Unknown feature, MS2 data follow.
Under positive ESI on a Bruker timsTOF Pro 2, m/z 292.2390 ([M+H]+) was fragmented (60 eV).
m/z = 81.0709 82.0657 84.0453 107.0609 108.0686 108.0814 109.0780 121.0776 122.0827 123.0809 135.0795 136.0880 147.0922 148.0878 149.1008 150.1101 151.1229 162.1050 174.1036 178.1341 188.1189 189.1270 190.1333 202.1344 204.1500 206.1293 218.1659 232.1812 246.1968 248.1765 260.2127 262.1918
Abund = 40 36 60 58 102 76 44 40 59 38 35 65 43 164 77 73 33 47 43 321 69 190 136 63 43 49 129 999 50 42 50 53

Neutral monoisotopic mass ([M+H]+): 292.2390 - 1.0073 = 291.2317 Da
Even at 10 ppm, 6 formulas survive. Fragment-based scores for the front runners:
C14H30FN3O2 -1.7 ppm, 10%
C17H29N3O +2.3 ppm, 87%
C15H34NO2P -3.4 ppm, 59%
C16H34ClNO -4.0 ppm, 46%
C10H26FN9 +7.6 ppm, 61%
Anyone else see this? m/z 260.2127 fits C16H26N3+ from C17H29N3O but nothing from C10H26FN9.
C17H29N3O accounts for the largest share of fragment intensity and is selected (+2.3 ppm, RDBE 5).
The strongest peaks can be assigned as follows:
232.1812 C14H22N3+, loss of C3H8O
218.1659 C13H20N3+, loss of C4H10O
190.1333 C11H16N3+, loss of C6H14O
178.1341 C10H16N3+, loss of C7H14O
148.0878 C8H10N3+, loss of C9H20O
All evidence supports C17H29N3O with the connectivity CCCCc1nc(C)cc(N2CCC(CO)(CCC)C2)n1.
